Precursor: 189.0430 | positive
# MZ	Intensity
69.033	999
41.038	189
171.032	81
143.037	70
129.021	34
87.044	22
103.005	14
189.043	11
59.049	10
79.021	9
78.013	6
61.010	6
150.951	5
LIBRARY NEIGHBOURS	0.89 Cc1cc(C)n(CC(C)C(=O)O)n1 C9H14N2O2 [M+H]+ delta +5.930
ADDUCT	[M+H]+
CANDIDATE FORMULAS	C7H9ClN2O2 (+2.5 ppm), C6H9N2O3P (+3.4 ppm), C4H10ClFN2O3 (-3.6 ppm)
FORMULA	C7H9ClN2O2
SMILES	CC(Cn1cc(Cl)cn1)C(=O)O
INSTRUMENT	Orbitrap ID-X
COLLISION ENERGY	NCE 30%
